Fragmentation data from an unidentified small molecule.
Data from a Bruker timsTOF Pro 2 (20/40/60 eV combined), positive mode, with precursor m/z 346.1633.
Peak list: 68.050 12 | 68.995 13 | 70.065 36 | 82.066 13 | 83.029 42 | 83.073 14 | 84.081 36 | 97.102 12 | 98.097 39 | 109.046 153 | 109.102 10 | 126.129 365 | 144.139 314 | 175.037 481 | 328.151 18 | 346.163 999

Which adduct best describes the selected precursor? [M+H]+. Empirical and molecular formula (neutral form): C17H22F3NO3. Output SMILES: CCCC1(CO)CCN(C(=O)Cc2cccc(OC(F)(F)F)c2)C1.
